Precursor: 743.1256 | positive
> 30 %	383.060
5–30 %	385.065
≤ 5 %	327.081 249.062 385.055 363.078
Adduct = [2M+Na]+
Formula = C18H17ClN2O2S
Instrument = Bruker timsTOF Pro 2
Collision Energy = stepped 20/40/60 eV
Ccs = 245.7
